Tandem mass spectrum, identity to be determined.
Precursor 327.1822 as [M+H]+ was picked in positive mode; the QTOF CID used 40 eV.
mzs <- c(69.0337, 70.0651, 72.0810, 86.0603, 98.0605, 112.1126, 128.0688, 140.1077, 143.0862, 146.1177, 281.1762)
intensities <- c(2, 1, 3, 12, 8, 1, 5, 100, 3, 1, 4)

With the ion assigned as [M+H]+, the free molecule has mass 327.1822 - 1.0073 = 326.1749.
33 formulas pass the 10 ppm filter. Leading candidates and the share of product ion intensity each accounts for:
C15H23FN4O3 -1.5 ppm, 100%
C18H22N4O2 +2.0 ppm, 100%
C16H27N2O3P -3.1 ppm, 100%
C12H24F2N4O4 -5.0 ppm, 100%
C15H26N4O2S -8.3 ppm, 100%
Fragment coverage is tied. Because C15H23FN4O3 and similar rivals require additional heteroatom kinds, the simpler C18H22N4O2 is chosen (+2.0 ppm; RDBE 10).
Which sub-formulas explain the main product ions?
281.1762 C17H21N4+, loss of CH2O2
140.1077 C8H14NO+, loss of C10H9N3O
128.0688 C6H10NO2+, loss of C12H13N3
98.0605 C5H8NO+, loss of C13H15N3O
86.0603 C4H8NO+, loss of C14H15N3O
Hence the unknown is CC(C)C(C(=O)Nc1ccn(-c2ccccc2)n1)N1CCCC1=O, corresponding to C18H22N4O2.
